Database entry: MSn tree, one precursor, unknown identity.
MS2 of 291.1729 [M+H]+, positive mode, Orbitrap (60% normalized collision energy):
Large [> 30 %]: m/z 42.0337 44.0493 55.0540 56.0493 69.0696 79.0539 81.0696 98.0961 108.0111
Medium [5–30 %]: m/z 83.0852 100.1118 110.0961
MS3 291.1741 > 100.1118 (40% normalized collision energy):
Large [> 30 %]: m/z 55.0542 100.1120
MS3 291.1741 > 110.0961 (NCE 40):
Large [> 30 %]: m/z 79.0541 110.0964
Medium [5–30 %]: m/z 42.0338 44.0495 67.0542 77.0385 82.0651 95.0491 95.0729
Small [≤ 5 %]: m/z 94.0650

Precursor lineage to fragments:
C13H27N2O3S+ -(C7H13NO3S)-> C6H14N+
C13H27N2O3S+ -(C6H15NO3S)-> C7H12N+
Q: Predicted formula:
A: C13H26N2O3S
Q: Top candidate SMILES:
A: CC1CCN(S(=O)(=O)N(C)CC2(O)CCCC2)CC1
